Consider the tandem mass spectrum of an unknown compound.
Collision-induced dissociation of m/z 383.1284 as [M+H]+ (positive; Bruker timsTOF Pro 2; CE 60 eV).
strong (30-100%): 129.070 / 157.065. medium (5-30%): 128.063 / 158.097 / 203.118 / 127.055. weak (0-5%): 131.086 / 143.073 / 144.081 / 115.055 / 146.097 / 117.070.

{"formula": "C20H19ClN4O2", "smiles": "NC(=O)Cc1cccc2c1CCN(Cc1nc(-c3cccc(Cl)c3)no1)C2"}
